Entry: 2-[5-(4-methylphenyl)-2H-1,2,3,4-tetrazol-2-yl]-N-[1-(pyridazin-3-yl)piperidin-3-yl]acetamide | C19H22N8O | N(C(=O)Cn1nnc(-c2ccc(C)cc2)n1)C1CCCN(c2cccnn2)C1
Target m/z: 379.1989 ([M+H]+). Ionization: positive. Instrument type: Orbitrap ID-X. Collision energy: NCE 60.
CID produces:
mid (5-30%): 81.0445 [C4H5N2+] 96.0554 [C4H6N3+] 119.0491 120.0556 [C6H6N3+] 189.1138 [C10H13N4+]. high (above 30% of base peak): 108.0554 [C5H6N3+] 134.0712 [C7H8N3+] 162.1027 [C9H12N3+].
